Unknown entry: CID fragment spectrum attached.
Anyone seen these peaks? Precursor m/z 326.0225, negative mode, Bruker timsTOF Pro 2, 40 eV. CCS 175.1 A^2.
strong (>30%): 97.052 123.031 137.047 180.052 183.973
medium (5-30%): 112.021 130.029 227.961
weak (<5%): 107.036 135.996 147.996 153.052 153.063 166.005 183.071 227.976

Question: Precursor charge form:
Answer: [M-H]-
Question: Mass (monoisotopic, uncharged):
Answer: 327.0290
Question: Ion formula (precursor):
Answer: C12H10Cl2N5O2-
Question: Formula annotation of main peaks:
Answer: 227.961 C9H4Cl2NO2-, 183.973 C8H4Cl2N-, 180.052 C6H6N5O2-, 137.047 C5H5N4O-, 135.996 C7H3ClN-, 130.029 C8H4NO-, 123.031 C4H3N4O-, 97.052 C3H5N4-
Question: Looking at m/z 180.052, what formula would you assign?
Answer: C6H6N5O2-
Question: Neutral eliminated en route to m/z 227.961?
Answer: C3H6N4
Question: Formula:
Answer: C12H11Cl2N5O2
Question: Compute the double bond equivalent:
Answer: 9
Question: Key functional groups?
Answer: amide; benzene ring; aryl chloride
Question: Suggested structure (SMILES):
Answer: Cc1nc(NC(=O)CNC(=O)c2ccc(Cl)cc2Cl)n[nH]1
Question: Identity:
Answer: 2-[(2,4-dichlorophenyl)formamido]-N-(5-methyl-1H-1,2,4-triazol-3-yl)acetamide
